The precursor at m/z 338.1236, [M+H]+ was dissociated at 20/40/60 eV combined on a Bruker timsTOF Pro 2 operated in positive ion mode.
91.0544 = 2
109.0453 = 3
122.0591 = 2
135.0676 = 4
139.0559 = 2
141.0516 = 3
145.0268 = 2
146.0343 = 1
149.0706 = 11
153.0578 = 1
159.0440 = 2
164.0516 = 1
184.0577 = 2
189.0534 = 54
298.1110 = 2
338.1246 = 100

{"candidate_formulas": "C15H14F3N5O (+3.8 ppm), C13H24Cl2F3NO (-7.1 ppm), C8H22Cl2FN7O2 (-9.7 ppm), C12H23N3O4S2 (+9.9 ppm); 58 CHNOPSFCl formulas within 10 ppm", "formula": "C15H14F3N5O", "fragments": "189.0534 C9H8F3O+", "smiles": "COc1ccc(CNc2ccc3nc(C)nn3n2)c(C(F)(F)F)c1"}
